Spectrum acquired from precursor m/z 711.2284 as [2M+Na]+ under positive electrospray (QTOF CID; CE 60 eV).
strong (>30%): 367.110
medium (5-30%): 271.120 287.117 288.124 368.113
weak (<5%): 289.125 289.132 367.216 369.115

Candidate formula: C18H20N2O3S. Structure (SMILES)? CS(=O)(=O)Nc1ccccc1NC(=O)c1ccc2c(c1)CCCC2.
